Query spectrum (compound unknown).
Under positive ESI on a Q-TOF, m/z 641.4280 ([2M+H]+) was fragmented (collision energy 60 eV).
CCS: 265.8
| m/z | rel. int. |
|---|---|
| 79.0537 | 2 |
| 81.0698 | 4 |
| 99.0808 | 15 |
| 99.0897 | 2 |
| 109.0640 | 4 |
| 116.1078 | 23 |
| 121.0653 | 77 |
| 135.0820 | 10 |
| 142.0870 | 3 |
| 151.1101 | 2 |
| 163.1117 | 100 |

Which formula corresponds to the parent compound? C18H28N2O3. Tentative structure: CCCOc1ccc(CNC(=O)NC2CCCOCC2)c(C)c1. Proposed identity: 3-[(2-methyl-4-propoxyphenyl)methyl]-1-(oxepan-4-yl)urea.
